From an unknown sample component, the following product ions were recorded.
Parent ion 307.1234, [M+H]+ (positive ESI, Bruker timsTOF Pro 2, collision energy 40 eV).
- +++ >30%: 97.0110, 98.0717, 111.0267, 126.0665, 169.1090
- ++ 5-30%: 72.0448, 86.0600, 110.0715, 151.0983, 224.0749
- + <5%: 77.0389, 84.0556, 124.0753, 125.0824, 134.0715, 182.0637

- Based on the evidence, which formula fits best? C14H18N4O2S
- Compound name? 1-[2-(3-methyl-1H-1,2,4-triazol-5-yl)morpholin-4-yl]-3-(thiophen-3-yl)propan-1-one
- Report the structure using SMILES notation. Cc1n[nH]c(C2CN(C(=O)CCc3ccsc3)CCO2)n1
